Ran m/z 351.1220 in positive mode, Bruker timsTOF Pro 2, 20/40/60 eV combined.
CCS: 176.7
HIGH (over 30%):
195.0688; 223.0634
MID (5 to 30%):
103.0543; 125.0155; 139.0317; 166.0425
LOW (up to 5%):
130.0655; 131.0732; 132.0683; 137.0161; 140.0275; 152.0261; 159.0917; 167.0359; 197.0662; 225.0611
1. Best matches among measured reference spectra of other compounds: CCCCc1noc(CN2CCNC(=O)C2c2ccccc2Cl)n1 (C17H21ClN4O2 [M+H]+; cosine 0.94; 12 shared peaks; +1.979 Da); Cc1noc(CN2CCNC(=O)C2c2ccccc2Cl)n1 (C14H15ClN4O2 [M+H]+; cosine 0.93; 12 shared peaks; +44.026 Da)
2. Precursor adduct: [M+H]+
3. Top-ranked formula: C16H19ClN4O3
4. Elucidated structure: COCCc1noc(CN2CCNC(=O)C2c2ccccc2Cl)n1
